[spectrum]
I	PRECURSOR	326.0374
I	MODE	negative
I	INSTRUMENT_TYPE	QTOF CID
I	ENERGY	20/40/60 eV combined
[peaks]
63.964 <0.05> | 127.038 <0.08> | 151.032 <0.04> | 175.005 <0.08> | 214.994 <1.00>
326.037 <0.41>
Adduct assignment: [M-H]-. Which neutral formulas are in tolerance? C13H14ClN3O3S (+0.7 ppm), C21H10ClNO (-1.3 ppm), C9H12F3N5OS2 (+3.5 ppm), C18H11ClFNO2 (-4.8 ppm); 89 CHNOPSFCl formulas within 10 ppm. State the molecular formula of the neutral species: C13H14ClN3O3S. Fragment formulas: 214.994 C9H8ClO2S-, 151.032 C9H8Cl-, 63.964 O2S-. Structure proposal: CCn1c(O)nnc1S(=O)(=O)C1CCc2c(Cl)cccc21. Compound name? 5-[(4-chloro-2,3-dihydro-1H-inden-1-yl)sulfonyl]-4-ethyl-4H-1,2,4-triazol-3-ol.
